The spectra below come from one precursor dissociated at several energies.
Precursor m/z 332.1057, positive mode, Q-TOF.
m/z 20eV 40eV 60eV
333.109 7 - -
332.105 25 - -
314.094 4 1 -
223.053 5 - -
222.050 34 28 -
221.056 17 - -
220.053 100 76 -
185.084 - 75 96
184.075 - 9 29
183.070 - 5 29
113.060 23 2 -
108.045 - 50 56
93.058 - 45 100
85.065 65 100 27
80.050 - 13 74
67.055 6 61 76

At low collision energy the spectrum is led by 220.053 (C12H11ClNO+); at high energy, 93.058 (C6H7N+) takes over.
{"adduct": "[M+H]+", "fragments": "220.053 C12H11ClNO+, 185.084 C12H11NO+, 184.075 C12H10NO+, 183.070 C12H9NO+, 113.060 C6H9O2+, 108.045 C6H6NO+, 93.058 C6H7N+, 85.065 C5H9O+", "formula": "C18H18ClNO3", "name": "N-[2-(2-chlorophenoxy)phenyl]oxane-4-carboxamide", "smiles": "O1CCC(C(=O)Nc2ccccc2Oc2ccccc2Cl)CC1"}
